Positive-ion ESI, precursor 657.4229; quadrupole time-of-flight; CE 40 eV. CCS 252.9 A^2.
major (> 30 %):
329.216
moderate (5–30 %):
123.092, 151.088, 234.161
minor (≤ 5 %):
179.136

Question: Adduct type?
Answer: [2M+H]+
Question: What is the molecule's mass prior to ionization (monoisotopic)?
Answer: 328.2075
Question: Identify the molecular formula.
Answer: C16H26F2N4O
Question: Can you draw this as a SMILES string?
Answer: Cc1n[nH]c(C)c1C(C)C(=O)N1CCC(N(C)CC(F)F)CC1
Question: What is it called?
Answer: 1-{4-[(2,2-difluoroethyl)(methyl)amino]piperidin-1-yl}-2-(3,5-dimethyl-1H-pyrazol-4-yl)propan-1-one
